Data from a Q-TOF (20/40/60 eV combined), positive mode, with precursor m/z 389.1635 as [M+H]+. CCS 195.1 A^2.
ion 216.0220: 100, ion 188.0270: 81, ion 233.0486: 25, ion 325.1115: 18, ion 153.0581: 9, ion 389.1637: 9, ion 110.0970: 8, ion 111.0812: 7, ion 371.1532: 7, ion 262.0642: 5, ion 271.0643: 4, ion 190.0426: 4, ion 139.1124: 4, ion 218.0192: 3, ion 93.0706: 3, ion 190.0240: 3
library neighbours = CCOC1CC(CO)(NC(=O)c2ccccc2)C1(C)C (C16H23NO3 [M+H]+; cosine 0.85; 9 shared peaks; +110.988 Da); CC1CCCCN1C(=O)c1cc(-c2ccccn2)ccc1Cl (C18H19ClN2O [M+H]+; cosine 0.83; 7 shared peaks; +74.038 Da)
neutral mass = 388.1554
formula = C21H25ClN2O3
fragments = 371.1532 C21H24ClN2O2+, 325.1115 C19H18ClN2O+, 233.0486 C12H10ClN2O+, 216.0220 C12H7ClNO+, 188.0270 C11H7ClN+, 153.0581 C11H7N+, 111.0812 C7H11O+, 110.0970 C7H12N+
smiles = CCOC1CC(O)(CNC(=O)c2cc(-c3ccccn3)ccc2Cl)C1(C)C
name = 2-chloro-N-[(3-ethoxy-1-hydroxy-2,2-dimethylcyclobutyl)methyl]-5-(pyridin-2-yl)benzamide
